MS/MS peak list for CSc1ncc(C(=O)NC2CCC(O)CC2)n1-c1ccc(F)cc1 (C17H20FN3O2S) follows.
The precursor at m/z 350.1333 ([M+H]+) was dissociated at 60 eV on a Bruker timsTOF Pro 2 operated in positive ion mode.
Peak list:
mz: 91.0546, 109.0451, 122.0397, 134.0404, 135.0478, 136.0557, 162.0372, 192.0150, 193.0232, 209.0542, 220.0102, 236.0290
Relative intensity: 93, 21, 5, 7, 7, 13, 11, 12, 100, 6, 11, 17
CCS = 185.9
